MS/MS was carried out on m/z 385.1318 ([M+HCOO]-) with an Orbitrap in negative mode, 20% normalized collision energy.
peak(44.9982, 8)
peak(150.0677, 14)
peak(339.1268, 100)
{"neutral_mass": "340.1336", "formula": "C18H17FN4O2", "precursor_ion": "C19H18FN4O4-", "smiles": "O=C(NCCc1coc(-c2ccc(F)cc2)n1)c1n[nH]c2c1CCC2"}
